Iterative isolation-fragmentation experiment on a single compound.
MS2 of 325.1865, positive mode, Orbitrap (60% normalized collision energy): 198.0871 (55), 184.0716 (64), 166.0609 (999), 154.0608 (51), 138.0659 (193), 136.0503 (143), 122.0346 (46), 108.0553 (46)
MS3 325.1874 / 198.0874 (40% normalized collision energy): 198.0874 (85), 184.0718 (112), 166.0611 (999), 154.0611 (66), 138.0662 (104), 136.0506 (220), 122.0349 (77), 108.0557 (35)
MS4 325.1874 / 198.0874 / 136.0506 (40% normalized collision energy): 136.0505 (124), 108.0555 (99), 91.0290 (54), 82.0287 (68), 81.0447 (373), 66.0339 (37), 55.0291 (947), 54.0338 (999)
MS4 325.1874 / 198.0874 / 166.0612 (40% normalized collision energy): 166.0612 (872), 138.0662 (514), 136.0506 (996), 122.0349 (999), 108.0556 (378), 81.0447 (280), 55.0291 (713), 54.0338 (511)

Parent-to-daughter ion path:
C15H25N4O4+, minus C7H13NO gives C8H12N3O3+, minus C2H6O2 gives C6H6N3O+
C15H25N4O4+, minus C7H13NO gives C8H12N3O3+, minus CH4O gives C7H8N3O2+
Which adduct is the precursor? [M+H]+. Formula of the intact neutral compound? C15H24N4O4. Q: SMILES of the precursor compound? COC(=O)c1c(NC(=O)NCCCC(C)C)nc2n1CCOC2.
